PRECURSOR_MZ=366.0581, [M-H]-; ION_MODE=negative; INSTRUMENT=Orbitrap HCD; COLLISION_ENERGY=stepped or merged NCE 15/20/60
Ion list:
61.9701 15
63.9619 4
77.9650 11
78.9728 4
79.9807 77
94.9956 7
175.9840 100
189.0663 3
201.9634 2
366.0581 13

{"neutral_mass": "367.0660", "precursor_ion": "C15H16N3O4S2-", "fragments": "175.9840 C5H6NO2S2-; 79.9807 H2NO2S-; 61.9701 NOS-", "formula": "C15H17N3O4S2", "groups": "amide; sulfonamide; benzene ring; thiophene", "smiles": "CCNC(=O)c1ccc(NC(=O)Cc2ccc(S(N)(=O)=O)s2)cc1"}
